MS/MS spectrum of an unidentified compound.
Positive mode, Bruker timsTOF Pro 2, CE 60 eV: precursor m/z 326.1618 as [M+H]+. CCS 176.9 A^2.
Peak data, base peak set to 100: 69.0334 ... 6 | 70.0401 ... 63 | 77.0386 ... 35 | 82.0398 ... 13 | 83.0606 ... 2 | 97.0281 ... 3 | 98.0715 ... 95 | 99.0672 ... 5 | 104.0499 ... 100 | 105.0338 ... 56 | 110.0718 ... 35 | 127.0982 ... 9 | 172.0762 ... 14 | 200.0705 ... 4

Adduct [M+H]+ -> M = 326.1618 - 1.0073 = 325.1545 Da
formula_candidates=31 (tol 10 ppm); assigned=C17H19N5O2; error=+2.0 ppm; rdbe=11
With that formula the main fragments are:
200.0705 C12H10NO2+, loss of C5H10N4
172.0762 C11H10NO+, loss of C6H10N4O
127.0982 C5H11N4+, loss of C12H9NO2
110.0718 C5H8N3+, loss of C12H12N2O2
99.0672 C3H7N4+, loss of C14H13NO2
98.0715 C4H8N3+, loss of C13H12N2O2
82.0398 C3H4N3+, loss of C14H16N2O2
77.0386 C6H5+, loss of C11H15N5O2; phenyl
70.0401 C2H4N3+, loss of C15H16N2O2
Annotated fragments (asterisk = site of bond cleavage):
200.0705 *C(=O)Cc1nc(-c2ccccc2)oc1C
172.0762 *Cc1nc(-c2ccccc2)oc1C
127.0982 *NCc1nncn1CC
110.0718 *Cc1nncn1CC
Candidate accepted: CCn1cnnc1CNC(=O)Cc1nc(-c2ccccc2)oc1C, C17H19N5O2.
